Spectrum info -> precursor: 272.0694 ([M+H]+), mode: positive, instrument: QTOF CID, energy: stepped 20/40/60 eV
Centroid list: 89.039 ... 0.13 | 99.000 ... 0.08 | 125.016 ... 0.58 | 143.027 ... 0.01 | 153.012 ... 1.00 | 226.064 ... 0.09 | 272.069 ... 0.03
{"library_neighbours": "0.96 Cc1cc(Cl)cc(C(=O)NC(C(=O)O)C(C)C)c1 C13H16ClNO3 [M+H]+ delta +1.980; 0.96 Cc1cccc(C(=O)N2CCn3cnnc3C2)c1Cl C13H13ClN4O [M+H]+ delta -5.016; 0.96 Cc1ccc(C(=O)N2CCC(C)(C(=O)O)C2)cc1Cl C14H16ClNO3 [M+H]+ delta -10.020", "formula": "C12H14ClNO4", "diagnostic_ions": "125.016 = chlorobenzyl", "name": "3-[(3-chloro-5-methylphenyl)formamido]-2-hydroxy-2-methylpropanoic acid", "smiles": "Cc1cc(Cl)cc(C(=O)NCC(C)(O)C(=O)O)c1"}
